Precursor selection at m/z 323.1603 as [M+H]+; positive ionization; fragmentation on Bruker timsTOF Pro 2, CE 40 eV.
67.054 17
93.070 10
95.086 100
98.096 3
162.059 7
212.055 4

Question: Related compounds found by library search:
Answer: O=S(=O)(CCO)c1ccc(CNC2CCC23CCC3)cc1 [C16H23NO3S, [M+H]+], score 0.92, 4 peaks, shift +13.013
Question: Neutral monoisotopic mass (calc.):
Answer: 322.1527
Question: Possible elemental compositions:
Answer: C14H24F2N2O2S (+1.1 ppm), C11H23ClN6O3 (+3.1 ppm), C16H31ClS2 (-7.9 ppm); 38 CHNOPSFCl formulas within 10 ppm
Question: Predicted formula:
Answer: C14H24F2N2O2S
Question: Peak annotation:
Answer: 95.086 C7H11+, 93.070 C7H9+, 67.054 C5H7+
Question: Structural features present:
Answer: secondary amine, sulfonamide, piperidine
Question: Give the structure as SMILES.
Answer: O=S(=O)(C(F)F)N1CCC(CNC2CCC3CC2C3)CC1
